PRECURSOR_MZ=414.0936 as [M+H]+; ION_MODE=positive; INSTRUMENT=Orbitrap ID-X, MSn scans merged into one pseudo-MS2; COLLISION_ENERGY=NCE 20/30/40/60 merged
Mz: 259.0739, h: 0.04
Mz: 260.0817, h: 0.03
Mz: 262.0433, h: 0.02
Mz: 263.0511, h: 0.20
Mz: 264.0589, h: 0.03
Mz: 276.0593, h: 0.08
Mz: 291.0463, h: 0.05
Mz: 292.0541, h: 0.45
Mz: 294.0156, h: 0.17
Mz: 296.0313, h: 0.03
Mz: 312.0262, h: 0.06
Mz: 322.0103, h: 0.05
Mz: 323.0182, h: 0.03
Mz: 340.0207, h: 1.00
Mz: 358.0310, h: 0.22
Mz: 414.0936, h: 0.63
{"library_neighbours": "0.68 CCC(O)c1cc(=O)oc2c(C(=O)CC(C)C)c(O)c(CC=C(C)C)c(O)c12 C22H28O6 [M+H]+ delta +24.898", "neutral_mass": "413.0868", "candidate_formulas": "C15H11F4N7O3 (+0.9 ppm), C20H19N3O3S2 (-1.1 ppm), C20H22ClF2NS2 (+3.1 ppm), C14H25Cl2N5OS2 (-3.5 ppm), C14H15F4N3O7 (+4.1 ppm); 107 CHNOPSFCl formulas within 5 ppm", "formula": "C20H19N3O3S2", "groups": "sulfone; phenol; aniline nitrogen; benzene ring; pyridine; thiazole", "smiles": "C(C)(C)(C)S(=O)(=O)c1cc2c(Nc3ccc4scnc4c3)ccnc2cc1O", "name": "4-(benzo[d]thiazol-5-ylamino)-6-(tert-butylsulfonyl)quinolin-7-ol"}
